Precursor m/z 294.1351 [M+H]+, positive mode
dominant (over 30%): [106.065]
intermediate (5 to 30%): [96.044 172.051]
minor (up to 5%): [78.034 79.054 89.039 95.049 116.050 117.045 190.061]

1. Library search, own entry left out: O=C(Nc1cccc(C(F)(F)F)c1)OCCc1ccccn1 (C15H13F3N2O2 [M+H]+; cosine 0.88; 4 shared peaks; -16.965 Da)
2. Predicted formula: C16H15N5O
3. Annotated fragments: 172.051 C9H6N3O+; 117.045 C7H5N2+; 106.065 C7H8N+; 78.034 C5H4N+
4. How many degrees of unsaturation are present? 12
5. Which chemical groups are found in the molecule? amide; benzene ring; pyridine
6. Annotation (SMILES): CC(NC(=O)c1cnn(-c2ccccc2)n1)c1ccccn1
7. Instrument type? Orbitrap ID-X
8. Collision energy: NCE 60
